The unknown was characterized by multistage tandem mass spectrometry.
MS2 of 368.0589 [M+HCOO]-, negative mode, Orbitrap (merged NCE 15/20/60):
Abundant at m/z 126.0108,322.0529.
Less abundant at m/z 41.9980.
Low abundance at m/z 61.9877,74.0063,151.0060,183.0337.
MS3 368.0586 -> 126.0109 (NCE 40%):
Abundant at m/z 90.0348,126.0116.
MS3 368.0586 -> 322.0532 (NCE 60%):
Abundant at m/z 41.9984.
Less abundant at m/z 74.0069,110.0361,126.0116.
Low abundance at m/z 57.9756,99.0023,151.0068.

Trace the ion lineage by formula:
C14H15ClN5O3S- -(C8H10N4O3S)-> C6H5ClN-
C14H15ClN5O3S- -(CH2O2)-> C13H13ClN5OS-
1. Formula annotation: C13H14ClN5OS
2. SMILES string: Cc1nnc(N2CC(NC(=O)Nc3cccc(Cl)c3)C2)s1
